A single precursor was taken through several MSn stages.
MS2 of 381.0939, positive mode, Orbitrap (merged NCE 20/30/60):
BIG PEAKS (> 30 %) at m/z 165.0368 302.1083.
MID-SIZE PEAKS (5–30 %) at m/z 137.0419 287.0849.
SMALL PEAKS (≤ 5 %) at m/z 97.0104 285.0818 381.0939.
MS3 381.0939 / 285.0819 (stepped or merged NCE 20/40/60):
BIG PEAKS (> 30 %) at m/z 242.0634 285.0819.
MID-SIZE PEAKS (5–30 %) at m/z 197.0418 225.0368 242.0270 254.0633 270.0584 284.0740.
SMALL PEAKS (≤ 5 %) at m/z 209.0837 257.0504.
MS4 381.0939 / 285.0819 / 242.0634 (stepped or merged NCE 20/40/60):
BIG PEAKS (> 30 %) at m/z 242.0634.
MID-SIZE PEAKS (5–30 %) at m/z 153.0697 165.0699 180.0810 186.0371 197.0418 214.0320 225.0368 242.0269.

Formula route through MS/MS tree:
C17H21N2O4S2+, minus CH6NO2S gives C16H15NO2S+, minus C2H3O gives C14H12NOS+
1. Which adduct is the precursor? [M+H]+
2. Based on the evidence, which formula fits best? C17H20N2O4S2
3. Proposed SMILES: c1(OC)ccc(NC(=O)c2csc3c2CCCC3)cc1NS(C)(=O)=O
